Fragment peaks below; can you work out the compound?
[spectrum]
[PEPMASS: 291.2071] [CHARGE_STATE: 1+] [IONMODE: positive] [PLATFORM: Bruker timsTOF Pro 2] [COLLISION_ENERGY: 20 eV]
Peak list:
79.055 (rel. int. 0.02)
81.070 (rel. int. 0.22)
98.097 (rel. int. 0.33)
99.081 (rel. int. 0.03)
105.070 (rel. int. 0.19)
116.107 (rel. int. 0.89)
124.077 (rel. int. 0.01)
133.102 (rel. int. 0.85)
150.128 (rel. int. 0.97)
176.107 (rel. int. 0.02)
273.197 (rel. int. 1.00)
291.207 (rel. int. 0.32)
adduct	[M+H]+
neutral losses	H2O (water) to 273.197
formula	C17H26N2O2
smiles	Cc1cccc(C(C)CNC(=O)NCC2CCC(O)C2)c1
